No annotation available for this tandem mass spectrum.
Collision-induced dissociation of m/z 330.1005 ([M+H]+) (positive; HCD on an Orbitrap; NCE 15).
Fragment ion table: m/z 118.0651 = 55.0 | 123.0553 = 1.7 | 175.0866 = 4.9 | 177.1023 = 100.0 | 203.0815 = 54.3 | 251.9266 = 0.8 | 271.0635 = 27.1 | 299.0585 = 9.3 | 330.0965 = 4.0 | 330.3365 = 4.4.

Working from [M+H]+: M = 330.1005 - 1.0073 = 329.0932 Da.
Elemental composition C17H16ClN3O2 (+0.4 ppm, RDBE 11), picked from 28 formulas within 5 ppm.
Sub-formulas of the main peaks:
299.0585 C16H12ClN2O2+, loss of methylamine (CH5N)
271.0635 C15H12ClN2O+, loss of C2H5NO
203.0815 C11H11N2O2+, loss of C6H6ClN
177.1023 C10H13N2O+, loss of C7H4ClNO
175.0866 C10H11N2O+, loss of C7H6ClNO
118.0651 C8H8N+, loss of C9H9ClN2O2
Fragments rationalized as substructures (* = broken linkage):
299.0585 *C(=O)C1Cc2ccccc2N1C(=O)Nc1ccccc1Cl
271.0635 *C1Cc2ccccc2N1C(=O)Nc1ccccc1Cl
203.0815 *C(=O)N1c2ccccc2CC1C(=O)NC
177.1023 *N1c2ccccc2CC1C(=O)NC
Assigned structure CNC(=O)C1Cc2ccccc2N1C(=O)Nc1ccccc1Cl; molecular formula C17H16ClN3O2.
WARNING: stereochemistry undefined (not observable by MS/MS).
